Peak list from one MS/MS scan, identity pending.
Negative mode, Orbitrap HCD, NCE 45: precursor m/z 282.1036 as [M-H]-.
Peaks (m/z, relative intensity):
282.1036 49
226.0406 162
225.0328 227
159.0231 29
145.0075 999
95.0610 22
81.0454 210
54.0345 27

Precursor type [M-H]-; M(neutral) = 282.1036 + 1.0073 = 283.1109 Da.
Tolerance 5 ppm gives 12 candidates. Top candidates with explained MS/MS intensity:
C8H18FN5O3S -2.0 ppm, 77%
C11H17N5O2S +2.1 ppm, 100%
C10H19ClFN3O3 +3.5 ppm, 100%
C9H19FN3O4P +4.1 ppm, 86%
Coverage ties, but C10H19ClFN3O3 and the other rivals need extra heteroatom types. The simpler C11H17N5O2S is right (+2.1 ppm; RDBE 6).
Major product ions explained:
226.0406 C7H8N5O2S-, loss of butene (C4H8)
225.0328 C7H7N5O2S-, loss of C4H9
145.0075 C4H5N2O2S-, loss of C7H11N3
81.0454 C4H5N2-, loss of C7H11N3O2S
Pieces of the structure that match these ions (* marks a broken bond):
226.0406 *n1cc(NS(=O)(=O)c2ccnn2C)cn1
225.0328 *n1cc(NS(=O)(=O)c2ccnn2C)cn1
145.0075 *S(=O)(=O)c1ccnn1C
81.0454 *c1ccnn1C
These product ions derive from Cn1nccc1S(=O)(=O)Nc1cnn(C(C)(C)C)c1, molecular formula C11H17N5O2S.
